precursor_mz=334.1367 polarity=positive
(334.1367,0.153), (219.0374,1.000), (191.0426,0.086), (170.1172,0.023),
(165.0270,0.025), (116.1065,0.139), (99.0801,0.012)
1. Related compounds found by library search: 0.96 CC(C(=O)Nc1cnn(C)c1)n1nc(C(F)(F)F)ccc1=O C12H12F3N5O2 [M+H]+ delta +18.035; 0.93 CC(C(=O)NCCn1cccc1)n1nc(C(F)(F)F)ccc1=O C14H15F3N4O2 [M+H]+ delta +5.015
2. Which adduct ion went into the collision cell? [M+H]+
3. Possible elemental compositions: C17H17F2N3O2 (+1.6 ppm), C14H18F3N3O3 (-1.8 ppm), C10H24ClN3O7 (-2.6 ppm); 25 CHNOPSFCl formulas within 5 ppm
4. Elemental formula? C14H18F3N3O3
5. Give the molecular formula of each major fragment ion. 219.0374 C8H6F3N2O2+; 191.0426 C7H6F3N2O+; 116.1065 C6H14NO+
6. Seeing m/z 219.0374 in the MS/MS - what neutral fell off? C6H13NO
7. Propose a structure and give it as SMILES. CC(C(=O)NCC1CCOCC1)n1nc(C(F)(F)F)ccc1=O
8. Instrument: Orbitrap ID-X
9. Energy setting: 15% (normalized)
